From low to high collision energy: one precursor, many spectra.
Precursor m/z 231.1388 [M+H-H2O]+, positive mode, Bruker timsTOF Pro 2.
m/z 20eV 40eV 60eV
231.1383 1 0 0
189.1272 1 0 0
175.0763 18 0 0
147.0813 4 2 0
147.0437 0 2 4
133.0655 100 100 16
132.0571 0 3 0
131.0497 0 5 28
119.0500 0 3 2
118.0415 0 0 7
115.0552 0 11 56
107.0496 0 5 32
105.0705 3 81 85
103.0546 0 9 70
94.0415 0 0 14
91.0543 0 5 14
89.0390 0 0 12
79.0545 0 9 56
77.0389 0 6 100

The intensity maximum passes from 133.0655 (C9H9O+) at low energy to 77.0389 (C6H5+) at high energy.
{"formula": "C15H20O3", "smiles": "CC(C)COc1ccc(C2(C(=O)O)CCC2)cc1"}
